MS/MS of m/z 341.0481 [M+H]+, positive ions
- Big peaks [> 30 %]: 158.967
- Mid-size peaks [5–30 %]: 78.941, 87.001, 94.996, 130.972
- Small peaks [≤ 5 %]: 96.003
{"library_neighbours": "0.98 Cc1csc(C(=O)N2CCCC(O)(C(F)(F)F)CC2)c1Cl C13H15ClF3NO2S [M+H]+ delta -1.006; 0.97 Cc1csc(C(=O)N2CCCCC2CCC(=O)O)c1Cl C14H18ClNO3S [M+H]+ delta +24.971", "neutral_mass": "340.0397", "formula": "C13H13ClN4O3S", "fragments": "158.967 C6H4ClOS+, 130.972 C5H4ClS+, 96.003 C5H4S+, 94.996 C5H3S+", "smiles": "Cc1csc(C(=O)N2Cc3nnc(C)n3CC2C(=O)O)c1Cl", "instrument": "Bruker timsTOF Pro 2", "collision_energy": "60 eV", "ccs": "174.5"}
